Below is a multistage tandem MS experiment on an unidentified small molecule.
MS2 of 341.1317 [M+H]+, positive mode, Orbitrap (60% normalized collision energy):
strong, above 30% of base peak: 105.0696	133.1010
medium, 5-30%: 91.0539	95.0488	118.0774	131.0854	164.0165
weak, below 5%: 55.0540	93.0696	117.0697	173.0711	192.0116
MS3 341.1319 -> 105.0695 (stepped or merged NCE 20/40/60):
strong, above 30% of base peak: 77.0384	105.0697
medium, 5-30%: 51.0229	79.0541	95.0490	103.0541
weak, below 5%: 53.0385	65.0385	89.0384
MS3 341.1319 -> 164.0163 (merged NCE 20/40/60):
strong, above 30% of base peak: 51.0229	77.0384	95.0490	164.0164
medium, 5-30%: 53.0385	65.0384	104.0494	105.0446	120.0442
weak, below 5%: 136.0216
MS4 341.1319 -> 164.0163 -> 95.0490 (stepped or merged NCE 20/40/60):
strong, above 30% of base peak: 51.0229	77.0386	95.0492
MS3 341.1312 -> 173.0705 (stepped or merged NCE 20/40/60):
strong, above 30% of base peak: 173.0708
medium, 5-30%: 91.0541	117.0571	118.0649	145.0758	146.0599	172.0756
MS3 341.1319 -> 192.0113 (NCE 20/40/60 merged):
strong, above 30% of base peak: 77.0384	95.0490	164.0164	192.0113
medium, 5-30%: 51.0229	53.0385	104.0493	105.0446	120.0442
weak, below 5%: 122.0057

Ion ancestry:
C19H21N2O2S+ -(C11H12N2O2S)-> C8H9+
C19H21N2O2S+ -(C11H15NO)-> C8H6NOS+
C19H21N2O2S+ -(C10H15N)-> C9H6NO2S+
Formula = C19H20N2O2S
Smiles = CC(C)c1ccc(CNC(=O)CSc2nc3ccccc3o2)cc1
Name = 2-(1,3-benzoxazol-2-ylsulfanyl)-N-(4-isopropylbenzyl)acetamide
